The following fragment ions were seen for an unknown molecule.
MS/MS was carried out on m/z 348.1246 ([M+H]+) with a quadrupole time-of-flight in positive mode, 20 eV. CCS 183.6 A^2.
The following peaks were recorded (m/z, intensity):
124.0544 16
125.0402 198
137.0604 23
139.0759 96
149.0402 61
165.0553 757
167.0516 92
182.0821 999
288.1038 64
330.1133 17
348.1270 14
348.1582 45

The [M+H]+ assignment implies a neutral mass of 348.1246 - 1.0073 = 347.1173 Da.
77 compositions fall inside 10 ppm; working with C18H18FNO5 (+1.2 ppm; RDBE 10).
With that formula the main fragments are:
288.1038 C16H15FNO3+, loss of acetic acid (C2H4O2)
167.0516 C9H8FO2+, loss of C9H11NO3
149.0402 C9H6FO+, loss of C9H13NO4
Portions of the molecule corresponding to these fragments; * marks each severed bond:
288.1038 *C(NC(=O)c1cc(OC)cc(OC)c1)c1ccc(F)cc1
167.0516 *C(CC(=O)O)c1ccc(F)cc1
149.0402 *C(=O)CC(*)c1ccc(F)cc1
The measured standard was 3-[(3,5-dimethoxyphenyl)formamido]-3-(4-fluorophenyl)propanoic acid (C18H18FNO5), SMILES c1c(OC)cc(OC)cc1C(=O)NC(CC(=O)O)c1ccc(F)cc1.
